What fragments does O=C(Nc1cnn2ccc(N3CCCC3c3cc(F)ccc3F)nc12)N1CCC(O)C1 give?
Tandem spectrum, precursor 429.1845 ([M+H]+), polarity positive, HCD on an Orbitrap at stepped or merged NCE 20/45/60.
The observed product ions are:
Intermediate, 5–30 %: 127.035 188.057. Dominant, > 30 %: 70.065 88.076 114.055 167.067 342.116 429.185.
